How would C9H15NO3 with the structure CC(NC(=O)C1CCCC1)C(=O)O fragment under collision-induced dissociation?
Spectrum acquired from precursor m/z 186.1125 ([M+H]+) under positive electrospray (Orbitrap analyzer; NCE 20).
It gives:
69.070 100 C5H9+
90.055 28 C3H8NO2+
97.064 22 C6H9O+
44.049 10 C2H6N+
116.070 3 C5H10NO2+
